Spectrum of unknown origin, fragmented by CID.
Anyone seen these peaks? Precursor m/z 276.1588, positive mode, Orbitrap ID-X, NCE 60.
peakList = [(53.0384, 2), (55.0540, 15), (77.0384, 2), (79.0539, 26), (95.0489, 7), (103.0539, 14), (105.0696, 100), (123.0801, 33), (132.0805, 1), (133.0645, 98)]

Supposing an [M+H]+ ion, M works out to 276.1588 - 1.0073 = 275.1515 Da.
7 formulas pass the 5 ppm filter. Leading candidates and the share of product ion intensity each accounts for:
C14H23F2NS -1.5 ppm, 48%
C10H22N5O2P +1.5 ppm, 62%
C16H21NO3 -2.3 ppm, 100%
C9H18FN7O2 +3.4 ppm, 62%
C9H21N7OS -4.7 ppm, 62%
We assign C16H21NO3, which fits the MS/MS peaks best (-2.3 ppm; RDBE = 7).
Key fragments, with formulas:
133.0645 C9H9O+, loss of C7H13NO2
105.0696 C8H9+, loss of C8H13NO3
103.0539 C8H7+, loss of C8H15NO3
95.0489 C6H7O+, loss of C10H15NO2
79.0539 C6H7+, loss of C10H15NO3
55.0540 C4H7+, loss of C12H15NO3
Annotated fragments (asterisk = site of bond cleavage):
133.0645 *C(=O)c1ccc(C)c(C)c1
105.0696 *c1ccc(C)c(C)c1
103.0539 *c1ccc(C)c(C)c1
55.0540 *CC1CC1
The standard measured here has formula C16H21NO3 and structure Cc1ccc(C(=O)N(CCC(=O)O)CC2CC2)cc1C.
